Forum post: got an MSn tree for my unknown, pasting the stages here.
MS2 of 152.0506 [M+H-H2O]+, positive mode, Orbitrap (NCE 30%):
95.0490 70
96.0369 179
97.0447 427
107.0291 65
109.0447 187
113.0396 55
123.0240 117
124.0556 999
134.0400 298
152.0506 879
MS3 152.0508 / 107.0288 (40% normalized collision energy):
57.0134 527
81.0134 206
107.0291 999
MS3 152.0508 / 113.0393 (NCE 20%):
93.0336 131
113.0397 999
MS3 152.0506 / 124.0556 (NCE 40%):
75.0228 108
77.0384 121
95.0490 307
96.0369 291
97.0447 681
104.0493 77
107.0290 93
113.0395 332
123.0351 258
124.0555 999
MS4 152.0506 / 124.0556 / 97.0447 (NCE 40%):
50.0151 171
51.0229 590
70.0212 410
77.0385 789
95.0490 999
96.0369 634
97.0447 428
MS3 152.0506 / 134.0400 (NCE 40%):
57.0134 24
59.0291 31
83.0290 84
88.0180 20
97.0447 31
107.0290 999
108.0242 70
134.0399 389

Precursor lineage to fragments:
C8H7FNO+, minus CH3NO gives C7H4F+
C8H7FNO+, minus C2HN gives C6H6FO+
C8H7FNO+, minus CO gives C7H7FN+, minus CHN gives C6H6F+
C8H7FNO+, minus H2O gives C8H5FN+
- Empirical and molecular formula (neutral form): C8H8FNO2
- SMILES: CNc1ccc(F)cc1C(=O)O
